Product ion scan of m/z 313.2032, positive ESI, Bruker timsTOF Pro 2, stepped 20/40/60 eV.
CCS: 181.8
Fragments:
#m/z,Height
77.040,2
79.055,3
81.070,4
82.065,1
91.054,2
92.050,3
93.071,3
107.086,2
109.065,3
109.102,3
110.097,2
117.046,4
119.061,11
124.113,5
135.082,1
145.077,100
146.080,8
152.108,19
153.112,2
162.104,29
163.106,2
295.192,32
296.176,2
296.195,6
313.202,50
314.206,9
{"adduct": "[M+H]+", "neutral_mass": "312.1950", "fragments": "295.192 C18H23N4+, 162.104 C9H12N3+, 145.077 C9H9N2+", "formula": "C18H24N4O", "smiles": "Cc1cccc2nc(CNC(=O)CC3CC4CCC(C3)N4)cn12"}
